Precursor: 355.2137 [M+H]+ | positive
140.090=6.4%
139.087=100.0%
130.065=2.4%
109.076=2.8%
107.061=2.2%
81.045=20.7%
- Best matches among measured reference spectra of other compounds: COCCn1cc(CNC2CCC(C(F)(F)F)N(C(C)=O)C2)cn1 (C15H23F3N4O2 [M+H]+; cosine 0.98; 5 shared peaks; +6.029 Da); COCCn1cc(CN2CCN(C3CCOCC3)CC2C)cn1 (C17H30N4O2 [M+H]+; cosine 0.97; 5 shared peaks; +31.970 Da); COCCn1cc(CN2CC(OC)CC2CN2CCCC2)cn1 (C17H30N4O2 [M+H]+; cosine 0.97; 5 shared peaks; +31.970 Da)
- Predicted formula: C20H26N4O2
- Product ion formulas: 139.087 C7H11N2O+; 81.045 C4H5N2+
- Functional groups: amide, methoxy, tertiary amine, benzene ring, pyrazole
- Which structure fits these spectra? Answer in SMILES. COCCn1cc(CN2Cc3ccccc3CC2C(=O)NC2CC2)cn1
- Which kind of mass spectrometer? Bruker timsTOF Pro 2
- Which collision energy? 40 eV
- Collision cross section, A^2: 186.8
